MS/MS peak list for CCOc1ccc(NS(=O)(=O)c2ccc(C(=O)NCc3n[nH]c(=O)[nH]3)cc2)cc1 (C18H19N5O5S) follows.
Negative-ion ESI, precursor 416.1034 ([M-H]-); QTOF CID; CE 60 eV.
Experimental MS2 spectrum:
dominant [30-100%] at m/z 120.046 [C7H6NO-],136.040,141.001 [C6H5O2S-],216.065.
intermediate [5-30%] at m/z 93.034 [C6H5O-],96.021 [C3H2N3O-],113.047 [C3H5N4O-],119.037,139.026 [C4H3N4O2-],184.006 [C7H6NO3S-],184.013,233.069.
